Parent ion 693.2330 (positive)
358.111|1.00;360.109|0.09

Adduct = [2M+Na]+
Formula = C15H18FN5OS
Instrument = Bruker timsTOF Pro 2
Collision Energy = 20 eV
Ccs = 243.4
